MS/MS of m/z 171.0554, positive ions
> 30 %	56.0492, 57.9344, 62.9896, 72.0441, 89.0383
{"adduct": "[M+H-H2O]+", "formula": "C10H8N2O2", "groups": "carboxylic acid, benzene ring, pyrazole", "smiles": "O=C(O)c1ccnn1-c1ccccc1", "instrument": "Orbitrap ID-X", "collision_energy": "NCE 60%"}
